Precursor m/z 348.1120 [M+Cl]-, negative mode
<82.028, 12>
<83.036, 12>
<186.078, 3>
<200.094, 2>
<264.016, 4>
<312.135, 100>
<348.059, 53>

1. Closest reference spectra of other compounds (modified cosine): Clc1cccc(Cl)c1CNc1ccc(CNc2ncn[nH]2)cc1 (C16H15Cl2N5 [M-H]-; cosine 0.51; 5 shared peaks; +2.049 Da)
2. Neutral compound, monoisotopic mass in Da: 313.1426
3. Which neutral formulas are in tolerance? C17H19N3O3 (-0.1 ppm), C8H21FN7O3P (-0.5 ppm), C10H19N9OS (-2.3 ppm); 17 CHNOPSFCl formulas within 5 ppm
4. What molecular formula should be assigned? C17H19N3O3
5. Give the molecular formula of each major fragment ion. 312.135 C17H18N3O3-
6. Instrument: Orbitrap ID-X
7. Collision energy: 20% (normalized)
